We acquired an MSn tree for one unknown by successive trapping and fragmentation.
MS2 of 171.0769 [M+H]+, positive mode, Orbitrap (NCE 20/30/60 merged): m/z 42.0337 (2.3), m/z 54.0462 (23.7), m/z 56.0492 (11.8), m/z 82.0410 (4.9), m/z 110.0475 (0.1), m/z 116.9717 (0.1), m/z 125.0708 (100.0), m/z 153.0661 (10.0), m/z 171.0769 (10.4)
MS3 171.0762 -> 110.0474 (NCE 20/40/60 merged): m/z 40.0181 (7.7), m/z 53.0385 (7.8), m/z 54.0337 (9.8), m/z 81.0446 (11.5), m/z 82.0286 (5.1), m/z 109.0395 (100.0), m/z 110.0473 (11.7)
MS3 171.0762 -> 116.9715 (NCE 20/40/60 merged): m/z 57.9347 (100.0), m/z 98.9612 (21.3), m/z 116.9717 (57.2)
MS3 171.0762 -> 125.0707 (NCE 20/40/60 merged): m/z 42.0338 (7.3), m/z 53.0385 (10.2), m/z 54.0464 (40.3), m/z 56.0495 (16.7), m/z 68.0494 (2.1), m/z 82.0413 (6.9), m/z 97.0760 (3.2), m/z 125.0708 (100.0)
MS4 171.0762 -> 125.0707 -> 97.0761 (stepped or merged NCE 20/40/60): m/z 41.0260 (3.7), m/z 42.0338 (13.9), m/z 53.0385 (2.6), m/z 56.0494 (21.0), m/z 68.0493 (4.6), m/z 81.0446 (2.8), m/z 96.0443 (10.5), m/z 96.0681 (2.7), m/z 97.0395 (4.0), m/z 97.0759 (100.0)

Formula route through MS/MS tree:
C7H11N2O3+ -(C2H5O2)-> C5H6N2O+
C7H11N2O3+ -(CH2O2)-> C6H9N2O+ -(CO)-> C5H9N2+
Chemical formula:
C7H10N2O3
Connectivity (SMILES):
CC1=NN(C)C(=O)C1CC(=O)O
